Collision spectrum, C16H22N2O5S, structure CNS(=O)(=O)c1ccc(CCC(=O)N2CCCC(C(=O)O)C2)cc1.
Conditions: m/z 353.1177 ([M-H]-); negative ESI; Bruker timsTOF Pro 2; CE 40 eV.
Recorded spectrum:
strong (>30%): 128.0717 224.0391 309.1282
medium (5-30%): 93.9957 167.0172 170.0283 196.0437 241.0654
weak (<5%): 126.0920 132.0817 198.0594
Ion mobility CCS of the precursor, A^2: 173.5
